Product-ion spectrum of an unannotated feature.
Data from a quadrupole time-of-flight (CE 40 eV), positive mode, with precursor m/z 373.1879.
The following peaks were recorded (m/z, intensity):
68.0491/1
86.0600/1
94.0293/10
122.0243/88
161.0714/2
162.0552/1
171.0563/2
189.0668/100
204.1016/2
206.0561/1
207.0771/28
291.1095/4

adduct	[M+H]+
neutral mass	372.1798
precursor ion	C19H25N4O4+
fragments	207.0771 C10H11N2O3+, 189.0668 C10H9N2O2+, 122.0243 C6H4NO2+
formula	C19H24N4O4
rdbe	10
groups	amide, alcohol, pyridine, pyrrolidine
smiles	Cc1nnc(C2CC(O)CN2C(=O)c2ccnc(OC3CCCCC3)c2)o1
name	(3R,5R)-1-[2-(cyclohexyloxy)pyridine-4-carbonyl]-5-(5-methyl-1,3,4-oxadiazol-2-yl)pyrrolidin-3-ol
